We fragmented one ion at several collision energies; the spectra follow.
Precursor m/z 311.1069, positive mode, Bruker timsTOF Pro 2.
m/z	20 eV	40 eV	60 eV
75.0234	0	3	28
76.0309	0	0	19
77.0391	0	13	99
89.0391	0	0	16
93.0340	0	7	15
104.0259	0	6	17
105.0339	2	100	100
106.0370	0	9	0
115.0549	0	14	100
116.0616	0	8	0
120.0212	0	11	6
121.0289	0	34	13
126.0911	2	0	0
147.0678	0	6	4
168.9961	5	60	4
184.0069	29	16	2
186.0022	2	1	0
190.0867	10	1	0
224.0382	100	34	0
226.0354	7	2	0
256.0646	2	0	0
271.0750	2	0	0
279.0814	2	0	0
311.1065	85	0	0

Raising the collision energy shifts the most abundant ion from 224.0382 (C10H10NO3S+) to 105.0339 (C7H5O+).
adduct	[M+H]+
formula	C14H18N2O4S
smiles	C=CCNS(=O)(=O)c1cccc(C(=O)N2CC(OC)C2)c1
name	3-(3-methoxyazetidine-1-carbonyl)-N-(prop-2-en-1-yl)benzene-1-sulfonamide
